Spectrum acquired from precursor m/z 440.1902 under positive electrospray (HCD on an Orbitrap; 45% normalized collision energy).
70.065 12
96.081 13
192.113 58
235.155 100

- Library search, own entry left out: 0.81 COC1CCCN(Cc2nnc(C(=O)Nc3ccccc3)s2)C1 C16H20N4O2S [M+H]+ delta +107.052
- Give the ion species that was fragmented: [M+H]+
- Which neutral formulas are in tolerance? C20H24F3N5O3 (-0.5 ppm), C22H28ClF2N3O2 (-2.0 ppm), C14H29ClF3N5O5 (+4.5 ppm); 79 CHNOPSFCl formulas within 5 ppm
- Give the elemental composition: C20H24F3N5O3
- Formula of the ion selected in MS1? C20H25F3N5O3+
- Detected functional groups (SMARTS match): amide, tertiary amine, benzene ring, piperidine, trifluoromethyl
- Structural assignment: c1cc(OC(F)(F)F)ccc1NC(=O)CN1CCC(c2nn(C)c(=O)n2C2CC2)CC1
